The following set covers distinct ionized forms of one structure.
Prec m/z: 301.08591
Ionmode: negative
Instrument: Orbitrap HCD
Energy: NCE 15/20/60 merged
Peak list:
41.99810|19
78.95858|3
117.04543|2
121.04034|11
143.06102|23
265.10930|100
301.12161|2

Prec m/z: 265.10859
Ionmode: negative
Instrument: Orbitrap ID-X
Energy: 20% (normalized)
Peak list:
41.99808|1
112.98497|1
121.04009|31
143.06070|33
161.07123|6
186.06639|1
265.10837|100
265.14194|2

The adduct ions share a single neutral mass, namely 266.1165 from 301.08591 as [M+Cl]-; 266.1159 from 265.10859 as [M-H]-.
Formula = C15H14N4O
Fragments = from the [M-H]- precursor, 143.06070 C9H7N2-, 121.04009 C6H5N2O-
Smiles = c12ccccc1nc(C(C)NC(=O)c1cccnc1)[nH]2
Name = N-[1-(1H-benzimidazol-2-yl)ethyl]pyridine-3-carboxamide
